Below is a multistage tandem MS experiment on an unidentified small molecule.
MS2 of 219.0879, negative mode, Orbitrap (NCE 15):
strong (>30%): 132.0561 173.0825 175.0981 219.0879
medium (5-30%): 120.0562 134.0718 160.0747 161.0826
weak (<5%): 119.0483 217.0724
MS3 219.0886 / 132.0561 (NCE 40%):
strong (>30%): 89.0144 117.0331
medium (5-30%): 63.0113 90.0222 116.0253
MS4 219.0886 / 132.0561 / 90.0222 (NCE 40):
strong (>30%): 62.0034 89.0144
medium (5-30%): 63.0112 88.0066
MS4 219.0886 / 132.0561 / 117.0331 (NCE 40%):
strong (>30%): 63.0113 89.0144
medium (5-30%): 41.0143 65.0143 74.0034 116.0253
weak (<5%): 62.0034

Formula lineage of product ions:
C10H11N4O2-, minus C3H5NO2 gives C7H6N3-, minus C2H4N gives C5H2N2-
C10H11N4O2-, minus C3H5NO2 gives C7H6N3-, minus CH3 gives C6H3N3-
- How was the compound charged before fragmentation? [M-H]-
- What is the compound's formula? C10H12N4O2
- SMILES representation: c1(-c2ccn(CC(=O)O)n2)cn(C)nc1C
